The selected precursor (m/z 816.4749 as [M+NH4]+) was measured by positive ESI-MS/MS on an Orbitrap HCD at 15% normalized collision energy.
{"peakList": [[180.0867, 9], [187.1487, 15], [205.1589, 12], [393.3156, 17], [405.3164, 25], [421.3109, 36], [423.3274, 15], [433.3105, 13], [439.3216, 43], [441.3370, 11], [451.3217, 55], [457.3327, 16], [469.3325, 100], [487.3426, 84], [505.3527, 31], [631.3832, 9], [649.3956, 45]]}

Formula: C41H66O15
Smiles: CC1(CO)CCC2(C(=O)OC3OC(CO)C(O)C(O)C3O)CCC3(C)C(=CCC4C5(C)CC(O)C(OC6OCC(O)C(O)C6O)C(C)(CO)C5CCC43C)C2C1
